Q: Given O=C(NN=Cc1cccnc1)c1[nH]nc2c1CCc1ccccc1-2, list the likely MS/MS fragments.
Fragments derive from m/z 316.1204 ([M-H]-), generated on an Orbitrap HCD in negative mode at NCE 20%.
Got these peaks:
peakList <- data.frame(x = c(41.9980, 169.0762, 196.0629, 212.0819, 288.1130, 316.1192),
  relInt = c(0.071, 0.133, 0.037, 1.000, 0.055, 0.897),
  ion = c("CNO-", "C11H9N2-", "C10H6N5-", "C12H10N3O-", NA, "C18H14N5O-"))
